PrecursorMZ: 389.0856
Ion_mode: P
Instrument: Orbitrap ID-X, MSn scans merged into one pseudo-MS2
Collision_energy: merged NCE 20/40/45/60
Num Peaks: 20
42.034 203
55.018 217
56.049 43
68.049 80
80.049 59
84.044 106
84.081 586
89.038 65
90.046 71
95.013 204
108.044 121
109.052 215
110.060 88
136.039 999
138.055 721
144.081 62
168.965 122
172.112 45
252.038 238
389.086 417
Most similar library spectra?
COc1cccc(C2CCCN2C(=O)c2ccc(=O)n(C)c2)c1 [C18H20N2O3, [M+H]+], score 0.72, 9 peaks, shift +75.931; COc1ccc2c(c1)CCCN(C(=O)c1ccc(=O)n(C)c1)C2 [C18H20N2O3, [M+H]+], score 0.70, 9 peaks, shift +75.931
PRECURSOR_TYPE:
[M+H]+
Suggest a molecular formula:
C19H21BrN2O2
Key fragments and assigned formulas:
138.055 C7H8NO2+, 136.039 C7H6NO2+, 84.081 C5H10N+
Are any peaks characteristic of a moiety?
84.081 = tetrahydropyridinium (piperidine type)
Top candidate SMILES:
Cn1cc(C(=O)N2CCCCC2Cc2ccccc2Br)ccc1=O
